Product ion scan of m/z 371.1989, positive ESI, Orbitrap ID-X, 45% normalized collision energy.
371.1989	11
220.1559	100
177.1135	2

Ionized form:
[M+H]+
Neutral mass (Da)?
370.1917
Elemental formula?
C19H23FN6O
Peak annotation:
220.1559 C11H18N5+
In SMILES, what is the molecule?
CC1CN=C2C=C(N3CCN(C(=O)NCc4cccc(F)c4)CC3)N=CN21
Proposed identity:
N-[(3-FLUOROPHENYL)METHYL]-4-{3-METHYL-2H,3H-IMIDAZO[1,2-C]PYRIMIDIN-7-YL}PIPERAZINE-1-CARBOXAMIDE
